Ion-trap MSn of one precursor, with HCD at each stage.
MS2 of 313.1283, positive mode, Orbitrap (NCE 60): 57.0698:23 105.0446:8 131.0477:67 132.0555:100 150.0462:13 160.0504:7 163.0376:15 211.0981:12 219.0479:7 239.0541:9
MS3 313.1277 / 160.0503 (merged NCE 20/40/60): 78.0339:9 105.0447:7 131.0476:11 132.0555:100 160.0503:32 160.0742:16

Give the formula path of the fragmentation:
C14H16F3N4O+, minus C6H10F3N gives C8H6N3O+
Q: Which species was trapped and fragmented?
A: [M+H]+
Q: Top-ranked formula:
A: C14H15F3N4O
Q: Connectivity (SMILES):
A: CC(C)(C)C(NC(=O)c1ccnc2nccnc12)C(F)(F)F
